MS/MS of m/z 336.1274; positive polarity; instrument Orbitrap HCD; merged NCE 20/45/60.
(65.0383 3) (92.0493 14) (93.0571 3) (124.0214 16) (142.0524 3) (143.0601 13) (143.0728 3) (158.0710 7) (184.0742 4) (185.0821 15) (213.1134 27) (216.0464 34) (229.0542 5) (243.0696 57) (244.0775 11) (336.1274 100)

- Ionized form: [M+H]+
- MolecularFormula: C18H17N5S
- Fragmentation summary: 243.0696 C12H11N4S+; 216.0464 C10H8N4S+; 213.1134 C12H13N4+
- Proposed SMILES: CCn1c(SCc2cccnc2)nnc1-c1c[nH]c2ccccc12
